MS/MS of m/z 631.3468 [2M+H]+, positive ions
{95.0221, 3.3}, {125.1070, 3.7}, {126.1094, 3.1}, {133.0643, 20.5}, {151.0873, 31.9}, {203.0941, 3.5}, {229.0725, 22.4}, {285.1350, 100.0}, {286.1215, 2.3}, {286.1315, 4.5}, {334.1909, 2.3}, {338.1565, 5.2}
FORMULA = C16H21N5O2
PRECURSOR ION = C32H43N10O4+
FRAGMENTS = 286.1315 C14H16N5O2+; 285.1350 C15H17N4O2+; 229.0725 C11H9N4O2+; 203.0941 C10H11N4O+; 151.0873 C8H11N2O+; 125.1070 C7H13N2+; 95.0221 C4H3N2O+
SMILES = CNC(=O)Nc1ccc(NC(=O)c2cnn(CC(C)C)c2)cc1
INSTRUMENT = Bruker timsTOF Pro 2
COLLISION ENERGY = 60 eV
CCS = 259.9
